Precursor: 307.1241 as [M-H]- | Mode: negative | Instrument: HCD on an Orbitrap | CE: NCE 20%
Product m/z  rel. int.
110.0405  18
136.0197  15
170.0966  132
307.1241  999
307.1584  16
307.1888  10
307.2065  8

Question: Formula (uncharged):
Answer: C19H17FN2O
Question: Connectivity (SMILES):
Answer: Fc1ccc(NC(=O)c2c(C)c(CC)nc3ccccc23)cc1
